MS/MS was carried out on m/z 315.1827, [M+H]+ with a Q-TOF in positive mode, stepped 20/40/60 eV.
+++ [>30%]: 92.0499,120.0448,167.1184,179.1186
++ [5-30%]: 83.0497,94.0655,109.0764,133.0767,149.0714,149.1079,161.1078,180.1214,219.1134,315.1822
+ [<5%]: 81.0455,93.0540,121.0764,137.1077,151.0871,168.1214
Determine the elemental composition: C17H22N4O2
Resolved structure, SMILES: CCn1cc(C2OCCC2CNC(=O)c2cccnc2C)cn1
Identified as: rac-N-{[(2R,3S)-2-(1-ethyl-1H-pyrazol-4-yl)oxolan-3-yl]methyl}-2-methylpyridine-3-carboxamide
